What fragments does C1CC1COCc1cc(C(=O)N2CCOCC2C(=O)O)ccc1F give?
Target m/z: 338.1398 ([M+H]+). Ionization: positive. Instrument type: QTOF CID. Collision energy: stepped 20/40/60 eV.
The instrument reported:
83.029 (9)
86.060 (3)
107.030 (6)
109.045 (52)
137.040 (77)
153.035 (13)
207.082 (100)
338.140 (4)
Ion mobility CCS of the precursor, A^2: 180.2
